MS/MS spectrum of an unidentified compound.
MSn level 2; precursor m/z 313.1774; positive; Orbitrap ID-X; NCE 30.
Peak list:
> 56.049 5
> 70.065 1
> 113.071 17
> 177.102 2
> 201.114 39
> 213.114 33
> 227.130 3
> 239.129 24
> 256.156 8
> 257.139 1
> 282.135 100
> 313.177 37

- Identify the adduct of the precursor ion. [M+H]+
- What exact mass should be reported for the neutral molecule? 312.1699
- Assign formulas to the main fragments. 282.135 C15H16N5O+, 239.129 C14H15N4+, 213.114 C12H13N4+, 201.114 C11H13N4+, 113.071 C5H9N2O+
- Peak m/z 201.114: C11H13N4+
- Chemical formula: C16H20N6O
- Substructures: aniline nitrogen, urea, pyridine, pyrimidine
- Deduced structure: CNC(=O)NC1CN(c2nc(-c3ccncc3)nc(C)c2C)C1
